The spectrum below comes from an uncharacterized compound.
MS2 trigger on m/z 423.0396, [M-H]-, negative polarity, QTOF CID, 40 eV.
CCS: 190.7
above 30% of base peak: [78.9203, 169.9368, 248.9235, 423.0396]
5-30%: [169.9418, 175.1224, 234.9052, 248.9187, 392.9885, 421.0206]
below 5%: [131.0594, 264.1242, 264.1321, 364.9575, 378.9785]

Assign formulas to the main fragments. 248.9235 C7H6BrO3S-; 169.9368 C6H3BrO-; 78.9203 Br-
Fragment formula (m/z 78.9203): Br-
What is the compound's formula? C18H21BrN2O3S
Does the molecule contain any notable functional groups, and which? methoxy; tertiary amine; aniline nitrogen; sulfonamide; benzene ring; aryl bromide
Tentative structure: CCCN1Cc2cccc(NS(=O)(=O)c3cc(Br)cc(OC)c3)c2C1
